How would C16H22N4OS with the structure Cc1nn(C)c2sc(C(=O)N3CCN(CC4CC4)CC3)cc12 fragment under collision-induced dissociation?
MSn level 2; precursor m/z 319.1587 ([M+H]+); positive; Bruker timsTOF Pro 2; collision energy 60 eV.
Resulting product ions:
mz=179.0281 int=72 = C8H7N2OS+, mz=151.0330 int=8 = C7H7N2S+, mz=110.0062 int=100, mz=68.9799 int=8, mz=66.0345 int=4 = C4H4N+
Collision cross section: 179.9
